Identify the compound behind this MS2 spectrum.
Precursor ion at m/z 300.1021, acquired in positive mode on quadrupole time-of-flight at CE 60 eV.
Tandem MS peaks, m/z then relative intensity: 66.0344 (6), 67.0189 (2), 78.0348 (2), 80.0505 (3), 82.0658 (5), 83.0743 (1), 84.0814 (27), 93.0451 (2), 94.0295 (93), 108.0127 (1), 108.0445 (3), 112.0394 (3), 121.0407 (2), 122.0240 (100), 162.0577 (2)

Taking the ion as [M+H]+, the neutral mass is 300.1021 - 1.0073 = 299.0948 Da.
41 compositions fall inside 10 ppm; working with C12H17N3O4S (+2.8 ppm; RDBE 6).
Fragment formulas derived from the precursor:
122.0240 C6H4NO2+, loss of C6H14N2O2S
94.0295 C5H4NO+, loss of C7H14N2O3S
84.0814 C5H10N+, loss of C7H8N2O4S
82.0658 C5H8N+, loss of C7H10N2O4S
66.0344 C4H4N+, loss of C8H14N2O4S
Identified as CS(=O)(=O)N1CCC(CNC(=O)c2cccnc2O)C1 (molecular formula C12H17N3O4S).
